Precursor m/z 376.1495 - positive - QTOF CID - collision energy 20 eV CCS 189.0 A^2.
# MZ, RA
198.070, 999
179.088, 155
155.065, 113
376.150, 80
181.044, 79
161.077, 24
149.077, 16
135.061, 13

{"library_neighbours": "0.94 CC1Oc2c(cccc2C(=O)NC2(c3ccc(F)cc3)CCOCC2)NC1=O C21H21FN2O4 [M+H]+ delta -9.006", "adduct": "[M+H]+", "candidate_formulas": "C19H22FN3O2S (+1.5 ppm), C11H27ClN5O5P (-4.3 ppm), C12H25ClF2N5O2P (+5.3 ppm), C16H26NO7P (-6.6 ppm); 97 CHNOPSFCl formulas within 10 ppm", "formula": "C19H22FN3O2S", "fragments": "179.088 C11H12FO+", "smiles": "C1CCCc2nc(NC(=O)NC3(c4cccc(F)c4)CCOCC3)sc21"}
